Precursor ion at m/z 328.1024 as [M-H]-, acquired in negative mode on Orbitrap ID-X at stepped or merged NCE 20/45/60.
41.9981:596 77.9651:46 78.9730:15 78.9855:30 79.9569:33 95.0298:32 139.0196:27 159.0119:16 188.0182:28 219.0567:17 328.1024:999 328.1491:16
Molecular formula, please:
C15H20FNO4S
What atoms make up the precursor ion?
C15H19FNO4S-
What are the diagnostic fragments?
41.9981 = cyanate
Total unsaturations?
6
Which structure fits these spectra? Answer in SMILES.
O=C(CCC1CCCOC1)NS(=O)(=O)Cc1cccc(F)c1
